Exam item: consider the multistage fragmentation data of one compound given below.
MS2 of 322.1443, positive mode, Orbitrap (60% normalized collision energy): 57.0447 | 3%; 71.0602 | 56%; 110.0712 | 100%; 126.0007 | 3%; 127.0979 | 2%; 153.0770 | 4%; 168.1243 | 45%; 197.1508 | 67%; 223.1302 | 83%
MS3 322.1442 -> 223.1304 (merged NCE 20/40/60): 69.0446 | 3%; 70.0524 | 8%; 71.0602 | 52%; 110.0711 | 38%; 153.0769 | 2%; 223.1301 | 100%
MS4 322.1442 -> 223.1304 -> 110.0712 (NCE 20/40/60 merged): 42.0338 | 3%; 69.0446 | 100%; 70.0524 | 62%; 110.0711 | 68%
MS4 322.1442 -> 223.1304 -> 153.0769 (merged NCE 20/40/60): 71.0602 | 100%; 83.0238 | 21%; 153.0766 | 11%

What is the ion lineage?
C13H20N7OS+ -(C4H5NS)-> C9H15N6O+
Question: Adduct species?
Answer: [M+H]+
Question: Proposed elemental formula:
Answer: C13H19N7OS
Question: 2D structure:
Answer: CN(C)c1nc(CNC(=O)Nc2cccs2)nc(N(C)C)n1
